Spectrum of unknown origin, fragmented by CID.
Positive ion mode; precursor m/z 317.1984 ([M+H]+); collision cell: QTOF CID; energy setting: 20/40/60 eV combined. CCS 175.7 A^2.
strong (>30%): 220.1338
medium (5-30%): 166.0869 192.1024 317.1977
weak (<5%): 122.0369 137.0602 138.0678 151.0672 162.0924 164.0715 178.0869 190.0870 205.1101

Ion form [M+H]+; neutral M computed as 317.1984 - 1.0073 = 316.1911.
Elemental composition C17H24N4O2 (+3.8 ppm, RDBE 8), picked from 19 formulas within 10 ppm.
Going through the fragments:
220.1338 C13H18NO2+, loss of C4H7N3
192.1024 C11H14NO2+, loss of C6H11N3
178.0869 C10H12NO2+, loss of C7H13N3
166.0869 C9H12NO2+, loss of C8H13N3
162.0924 C10H12NO+, loss of C7H13N3O
137.0602 C8H9O2+, loss of C9H16N4
Best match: 1-(3,5-dimethoxyphenyl)-N-[(1H-pyrazol-3-yl)methyl]piperidin-4-amine (C17H24N4O2), SMILES COc1cc(OC)cc(N2CCC(NCc3cc[nH]n3)CC2)c1
